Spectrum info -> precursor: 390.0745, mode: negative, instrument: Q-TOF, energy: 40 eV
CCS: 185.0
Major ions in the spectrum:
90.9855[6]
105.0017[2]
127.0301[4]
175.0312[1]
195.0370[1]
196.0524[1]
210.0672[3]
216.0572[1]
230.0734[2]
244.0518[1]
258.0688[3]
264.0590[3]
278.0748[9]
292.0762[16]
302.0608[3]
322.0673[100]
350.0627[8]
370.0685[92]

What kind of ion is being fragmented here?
[M-H]-
Which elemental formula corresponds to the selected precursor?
C15H15F3N3O4S-
Annotate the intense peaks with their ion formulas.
370.0685 C15H14F2N3O4S-, 350.0627 C15H13FN3O4S-, 292.0762 C13H14N3O3S-, 278.0748 C13H10F2N3O2-, 90.9855 C2H3O2S-
Neutral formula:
C15H16F3N3O4S
How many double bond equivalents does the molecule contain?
8
Predicted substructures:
amide, benzene ring, imidazole, trifluoromethyl
Predicted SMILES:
CC1CN(C(=O)c2ccc3[nH]c(=O)n(CC(F)(F)F)c3c2)CCS1(=O)=O
